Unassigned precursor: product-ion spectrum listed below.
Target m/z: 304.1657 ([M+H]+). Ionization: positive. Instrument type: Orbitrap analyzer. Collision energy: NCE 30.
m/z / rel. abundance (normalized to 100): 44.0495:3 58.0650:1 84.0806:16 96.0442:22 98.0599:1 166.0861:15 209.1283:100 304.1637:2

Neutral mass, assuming [M+H]+: 304.1657 - 1.0073 = 303.1584 Da.
Mass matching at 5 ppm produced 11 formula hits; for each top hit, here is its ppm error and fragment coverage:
C16H21N3O3 +0.4 ppm, 100%
C9H21N9OS -1.8 ppm, 100%
C11H22ClN7O +3.3 ppm, 100%
Equal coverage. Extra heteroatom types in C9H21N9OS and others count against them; C16H21N3O3 stands (+0.4 ppm, RDBE 8).
Peak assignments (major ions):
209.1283 C11H17N2O2+, loss of C5H5NO
166.0861 C9H12NO2+, loss of C7H10N2O
96.0442 C5H6NO+, loss of C11H16N2O2
84.0806 C5H10N+, loss of C11H12N2O3; tetrahydropyridinium (piperidine type)
44.0495 C2H6N+, loss of C14H16N2O3
Pieces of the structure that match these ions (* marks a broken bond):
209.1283 *C1CCN(C(=O)C2CC(=O)N(C)C2)CC1
84.0806 *C1CCN(*)CC1
Confirmed: CN1CC(C(=O)N2CCC(Oc3ccccn3)CC2)CC1=O (C16H21N3O3).
